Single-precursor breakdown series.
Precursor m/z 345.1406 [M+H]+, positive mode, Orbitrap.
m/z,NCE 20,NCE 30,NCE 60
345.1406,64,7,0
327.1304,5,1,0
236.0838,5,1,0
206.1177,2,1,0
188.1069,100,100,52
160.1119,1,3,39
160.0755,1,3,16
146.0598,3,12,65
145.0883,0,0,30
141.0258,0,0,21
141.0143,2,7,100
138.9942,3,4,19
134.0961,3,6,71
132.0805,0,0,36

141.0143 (C7H3F2O+) becomes the base peak at high energy, while 188.1069 (C12H14NO+) holds that role at low energy.
Fragments	188.1069 C12H14NO+; 160.1119 C11H14N+; 160.0755 C10H10NO+; 146.0598 C9H8NO+; 145.0883 C10H11N+; 141.0143 C7H3F2O+; 134.0961 C9H12N+; 132.0805 C9H10N+
Formula	C19H18F2N2O2
Smiles	Fc1cc(F)cc(C(=O)NC2CCN(c3ccc(C)c(C)c3)C2=O)c1
